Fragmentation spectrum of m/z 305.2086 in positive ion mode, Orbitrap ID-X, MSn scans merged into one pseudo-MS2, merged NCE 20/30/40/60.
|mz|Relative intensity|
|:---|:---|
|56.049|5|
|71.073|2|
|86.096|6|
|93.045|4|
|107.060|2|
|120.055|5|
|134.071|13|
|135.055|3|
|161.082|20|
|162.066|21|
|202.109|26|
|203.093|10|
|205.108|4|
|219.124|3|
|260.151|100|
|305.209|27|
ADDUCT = [M+H]+
FORMULA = C15H24N6O
SMILES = Cc1nn(C)c(-n2ccnc2C)c1C(=O)NC(C)CN(C)C
